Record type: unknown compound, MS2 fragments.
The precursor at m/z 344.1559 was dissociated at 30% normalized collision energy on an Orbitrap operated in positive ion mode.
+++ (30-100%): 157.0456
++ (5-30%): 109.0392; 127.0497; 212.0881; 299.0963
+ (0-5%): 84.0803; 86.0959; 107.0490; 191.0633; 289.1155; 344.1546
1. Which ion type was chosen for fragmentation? [M+H]+
2. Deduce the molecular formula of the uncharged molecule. C19H19F2N3O
3. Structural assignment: Cc1nc2ccccc2n1C1CN(Cc2ccc(OC(F)F)cc2)C1
